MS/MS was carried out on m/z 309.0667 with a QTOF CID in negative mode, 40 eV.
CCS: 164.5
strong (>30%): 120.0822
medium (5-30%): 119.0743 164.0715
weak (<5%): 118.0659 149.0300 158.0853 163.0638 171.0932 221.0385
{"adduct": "[M-H]-", "candidate_formulas": "C12H14N4O4S (+1.3 ppm), C7H17F3N4O2S2 (-1.7 ppm), C13H15FN4S2 (+5.7 ppm); 68 CHNOPSFCl formulas within 10 ppm", "formula": "C12H14N4O4S", "smiles": "Cc1cc(NS(=O)(=O)c2cnnn2C)c(C(=O)O)cc1C", "name": "4,5-dimethyl-2-(1-methyl-1H-1,2,3-triazole-5-sulfonamido)benzoic acid"}
